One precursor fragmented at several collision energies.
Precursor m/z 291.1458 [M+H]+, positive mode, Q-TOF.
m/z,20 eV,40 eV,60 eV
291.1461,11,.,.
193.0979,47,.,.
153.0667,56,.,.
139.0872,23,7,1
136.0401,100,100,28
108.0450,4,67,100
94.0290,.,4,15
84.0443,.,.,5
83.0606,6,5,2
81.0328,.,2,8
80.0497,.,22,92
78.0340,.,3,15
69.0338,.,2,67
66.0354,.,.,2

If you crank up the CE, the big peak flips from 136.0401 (C7H6NO2+) to 108.0450 (C6H6NO+).
Fragment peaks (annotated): 193.0979 C10H13N2O2+; 153.0667 C7H9N2O2+; 139.0872 C7H11N2O+; 136.0401 C7H6NO2+; 108.0450 C6H6NO+; 94.0290 C5H4NO+; 80.0497 C5H6N+; 78.0340 C5H4N+
Proposed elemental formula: C14H18N4O3
Structure, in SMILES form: CCc1nc(C(C)(C)NC(=O)c2ncoc2C2CC2)no1
